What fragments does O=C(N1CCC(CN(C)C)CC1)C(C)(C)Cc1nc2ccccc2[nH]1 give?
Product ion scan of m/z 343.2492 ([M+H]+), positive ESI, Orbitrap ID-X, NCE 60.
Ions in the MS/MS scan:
98.0963/27 C6H12N+ | 119.0602/3 C7H7N2+ | 120.0443/2 |
131.0603/3 C8H7N2+ | 132.0681/2 C8H8N2+ | 133.0759/2 C8H9N2+ |
158.0837/9 C10H10N2+ | 173.1072/100 C11H13N2+ | 201.1021/10 C12H13N2O+
